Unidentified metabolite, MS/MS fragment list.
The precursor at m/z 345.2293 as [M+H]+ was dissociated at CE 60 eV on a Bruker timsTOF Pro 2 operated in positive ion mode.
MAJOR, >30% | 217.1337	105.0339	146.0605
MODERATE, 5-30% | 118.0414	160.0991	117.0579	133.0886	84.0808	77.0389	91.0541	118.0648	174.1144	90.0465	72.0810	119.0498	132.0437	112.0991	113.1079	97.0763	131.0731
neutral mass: 344.2212
precursor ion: C19H29N4O2+
diagnostic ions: 105.0339 = benzoyl, 77.0389 = phenyl
formula: C19H28N4O2
smiles: CCN1CCN(c2ccc(C(=O)N3CCCNC(=O)C3C)cc2)CC1
